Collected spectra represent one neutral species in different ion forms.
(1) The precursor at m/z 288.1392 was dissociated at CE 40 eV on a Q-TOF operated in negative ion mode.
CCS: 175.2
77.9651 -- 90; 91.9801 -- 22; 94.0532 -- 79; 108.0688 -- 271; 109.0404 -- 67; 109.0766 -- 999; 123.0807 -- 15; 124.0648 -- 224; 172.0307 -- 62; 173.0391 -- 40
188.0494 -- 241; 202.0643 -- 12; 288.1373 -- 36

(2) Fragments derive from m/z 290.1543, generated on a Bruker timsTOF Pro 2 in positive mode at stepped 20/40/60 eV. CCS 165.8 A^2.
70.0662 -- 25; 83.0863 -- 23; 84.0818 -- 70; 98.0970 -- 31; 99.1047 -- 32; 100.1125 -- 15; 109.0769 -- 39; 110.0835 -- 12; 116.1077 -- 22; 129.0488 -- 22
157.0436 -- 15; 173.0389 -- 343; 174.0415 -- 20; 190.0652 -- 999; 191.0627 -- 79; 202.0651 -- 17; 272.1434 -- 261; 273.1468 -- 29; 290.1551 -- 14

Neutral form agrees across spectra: 289.1465 from 288.1392 as [M-H]-, 289.1470 from 290.1543 as [M+H]+.
1. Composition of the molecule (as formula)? C12H23N3O3S
2. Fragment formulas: from the [M-H]- precursor, 188.0494 C6H10N3O2S-, 173.0391 C6H9N2O2S-, 172.0307 C6H8N2O2S-, 109.0766 C6H9N2-, 77.9651 NO2S-
3. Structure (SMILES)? CCC(O)(CC)CNS(=O)(=O)c1c[nH]c(C(C)C)n1
